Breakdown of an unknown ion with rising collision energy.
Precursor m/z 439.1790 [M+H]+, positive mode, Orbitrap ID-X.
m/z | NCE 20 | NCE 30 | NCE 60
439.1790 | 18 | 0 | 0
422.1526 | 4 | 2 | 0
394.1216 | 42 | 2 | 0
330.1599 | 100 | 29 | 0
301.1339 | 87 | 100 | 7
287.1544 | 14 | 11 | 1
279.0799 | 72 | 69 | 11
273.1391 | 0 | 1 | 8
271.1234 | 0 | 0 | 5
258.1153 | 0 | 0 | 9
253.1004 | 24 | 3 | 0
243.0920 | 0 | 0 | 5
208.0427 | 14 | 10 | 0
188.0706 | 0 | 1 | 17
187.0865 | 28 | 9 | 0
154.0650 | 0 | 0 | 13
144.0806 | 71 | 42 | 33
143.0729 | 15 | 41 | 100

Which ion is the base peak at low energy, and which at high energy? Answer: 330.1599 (C21H20N3O+) and 143.0729 (C10H9N+), respectively.
Fragments: 394.1216 C21H20N3O3S+; 330.1599 C21H20N3O+; 301.1339 C20H17N2O+; 279.0799 C13H15N2O3S+; 253.1004 C12H17N2O2S+; 208.0427 C10H10NO2S+; 187.0865 C11H11N2O+; 154.0650 C11H8N+
Formula: C23H26N4O3S
Smiles: CCn1c(C(=O)NCCc2c[nH]c3ccccc23)cc2cc(S(=O)(=O)N(C)C)ccc21
Name: 5-(DIMETHYLSULFAMOYL)-1-ETHYL-N-[2-(1H-INDOL-3-YL)ETHYL]-1H-INDOLE-2-CARBOXAMIDE
